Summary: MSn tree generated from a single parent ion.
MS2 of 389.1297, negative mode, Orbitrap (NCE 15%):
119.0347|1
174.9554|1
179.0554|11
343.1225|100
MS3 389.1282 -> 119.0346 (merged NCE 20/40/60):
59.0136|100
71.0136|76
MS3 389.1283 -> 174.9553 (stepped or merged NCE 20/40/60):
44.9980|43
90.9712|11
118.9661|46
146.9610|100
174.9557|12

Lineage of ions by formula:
C13H25O13- -(C9H18O9)-> C4H7O4-
Adduct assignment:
[M+HCOO]-
Determine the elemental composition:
C12H24O11
Predicted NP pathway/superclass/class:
Carbohydrates; Saccharides; Disaccharides
Structure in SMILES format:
OCC(O)C(O)C(OC1OC(CO)C(O)C(O)C1O)C(O)CO
